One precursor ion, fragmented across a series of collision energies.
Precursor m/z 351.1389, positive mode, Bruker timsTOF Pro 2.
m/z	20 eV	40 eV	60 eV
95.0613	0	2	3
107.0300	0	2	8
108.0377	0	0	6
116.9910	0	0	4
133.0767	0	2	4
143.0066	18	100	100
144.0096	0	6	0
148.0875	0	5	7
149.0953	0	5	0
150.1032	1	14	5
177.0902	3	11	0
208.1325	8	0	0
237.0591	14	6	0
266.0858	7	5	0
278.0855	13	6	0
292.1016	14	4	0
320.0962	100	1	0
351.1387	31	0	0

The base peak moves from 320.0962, C16H16ClFN3O+, at the lowest energy to 143.0066, C7H5ClF+, at the highest.
Precursor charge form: [M+H]+
Top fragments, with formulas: 320.0962 C16H16ClFN3O+; 292.1016 C15H16ClFN3+; 278.0855 C14H14ClFN3+; 237.0591 C12H11ClFN2+; 143.0066 C7H5ClF+
Assigned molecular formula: C17H20ClFN4O
Structure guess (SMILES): C(NC1CCC(=O)N(C)C1c1ccnn1C)c1cc(Cl)ccc1F
